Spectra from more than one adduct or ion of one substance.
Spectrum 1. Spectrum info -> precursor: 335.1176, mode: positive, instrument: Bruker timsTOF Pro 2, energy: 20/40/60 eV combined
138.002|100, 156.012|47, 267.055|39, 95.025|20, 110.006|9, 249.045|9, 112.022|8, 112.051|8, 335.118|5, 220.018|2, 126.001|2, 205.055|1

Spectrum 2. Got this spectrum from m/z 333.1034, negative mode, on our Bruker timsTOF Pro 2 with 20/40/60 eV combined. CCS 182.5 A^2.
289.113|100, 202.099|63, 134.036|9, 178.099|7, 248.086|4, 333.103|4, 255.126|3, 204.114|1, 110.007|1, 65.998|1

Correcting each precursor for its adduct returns 334.1103 from 335.1176 as [M+H]+; 334.1107 from 333.1034 as [M-H]-.
1. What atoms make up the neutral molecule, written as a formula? C15H18N4O3S
2. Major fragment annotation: from the [M+H]+ precursor, 267.055 C10H11N4O3S+; 156.012 C6H6NO2S+; 138.002 C6H4NOS+; 110.006 C5H4NS+; 95.025 C4H3N2O+
3. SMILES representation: n1(C2CCCC2)nccc1C(=O)NCCc1nc(C(=O)O)cs1
